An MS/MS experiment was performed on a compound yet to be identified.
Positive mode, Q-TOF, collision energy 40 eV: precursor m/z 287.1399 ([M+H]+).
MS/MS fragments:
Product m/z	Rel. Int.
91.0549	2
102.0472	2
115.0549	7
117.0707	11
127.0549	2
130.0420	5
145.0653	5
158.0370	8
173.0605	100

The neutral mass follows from [M+H]+ as 287.1399 - 1.0073 = 286.1326 Da.
Neutral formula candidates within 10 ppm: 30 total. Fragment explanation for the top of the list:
C7H20FN6O3P +2.7 ppm, 90%
C16H18N2O3 +3.1 ppm, 100%
C7H23N6O2PS -5.1 ppm, 90%
C10H19N6O2P +6.7 ppm, 93%
C9H15FN8O2 +8.5 ppm, 100%
Equal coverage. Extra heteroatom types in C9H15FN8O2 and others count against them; C16H18N2O3 stands (+3.1 ppm, RDBE 9).
Taking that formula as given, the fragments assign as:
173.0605 C11H9O2+, loss of C5H10N2O
158.0370 C10H6O2+, loss of C6H13N2O
145.0653 C10H9O+, loss of C6H10N2O2
130.0420 C9H6O+, loss of C7H13N2O2
117.0707 C9H9+, loss of C7H10N2O3
115.0549 C9H7+, loss of C7H12N2O3
Proposed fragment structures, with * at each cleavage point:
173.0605 *C(=O)c1c(CC)oc2ccccc12
158.0370 *Cc1oc2ccccc2c1C(*)=O
145.0653 *c1c(CC)oc2ccccc12
130.0420 *Cc1oc2ccccc2c1*
It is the C16H18N2O3 compound drawn as CCc1oc2ccccc2c1C(=O)N1CC(C)(C(N)=O)C1.
